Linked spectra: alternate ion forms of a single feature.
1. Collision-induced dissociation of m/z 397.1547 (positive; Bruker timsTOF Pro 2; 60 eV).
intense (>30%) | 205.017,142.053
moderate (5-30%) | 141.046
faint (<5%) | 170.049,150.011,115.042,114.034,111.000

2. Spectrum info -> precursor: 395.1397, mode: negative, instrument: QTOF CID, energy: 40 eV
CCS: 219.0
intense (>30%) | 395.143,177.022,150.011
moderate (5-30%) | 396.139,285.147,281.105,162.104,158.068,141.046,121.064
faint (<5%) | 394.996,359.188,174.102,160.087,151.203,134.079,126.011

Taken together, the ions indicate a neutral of 396.1474 from 397.1547 as [M+H]+; 396.1470 from 395.1397 as [M-H]-.
Formula	C20H21ClN6O
Fragments	from the [M+H]+ precursor, 205.017 C10H6ClN2O+, 142.053 C9H6N2+, 141.046 C9H5N2+
Smiles	O=C(c1ccn(-c2ccccc2Cl)n1)N1CCCC(c2n[nH]c(C3CC3)n2)C1
Name	1-[1-(2-chlorophenyl)-1H-pyrazole-3-carbonyl]-3-(5-cyclopropyl-1H-1,2,4-triazol-3-yl)piperidine
